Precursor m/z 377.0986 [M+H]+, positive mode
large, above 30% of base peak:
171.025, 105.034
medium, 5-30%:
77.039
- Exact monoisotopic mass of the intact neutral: 376.0904
- Which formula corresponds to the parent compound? C15H18F2N2O5S
- MS2 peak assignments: 171.025 C8H5F2O2+, 105.034 C7H5O+
- Structural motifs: amide; sulfone; tertiary amine; benzene ring
- Structure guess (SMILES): c12cccc(CN3CCS(=O)(=O)CC3CC(=O)NC)c1OC(F)(F)O2
- Instrument: Bruker timsTOF Pro 2
- Collision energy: 60 eV
- CCS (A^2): 179.3
